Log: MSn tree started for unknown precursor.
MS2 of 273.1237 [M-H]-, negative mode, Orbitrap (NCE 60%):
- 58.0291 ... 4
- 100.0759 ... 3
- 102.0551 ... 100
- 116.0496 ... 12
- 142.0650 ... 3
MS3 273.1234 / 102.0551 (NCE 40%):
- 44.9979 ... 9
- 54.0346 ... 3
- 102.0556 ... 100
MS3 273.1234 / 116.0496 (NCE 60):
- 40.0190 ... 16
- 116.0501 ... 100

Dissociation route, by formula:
C15H17N2O3-, minus C11H9NO gives C4H8NO2-
C15H17N2O3-, minus C7H11NO3 gives C8H6N-
formula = C15H18N2O3
smiles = CCC(NC(=O)CCc1c[nH]c2ccccc12)C(=O)O
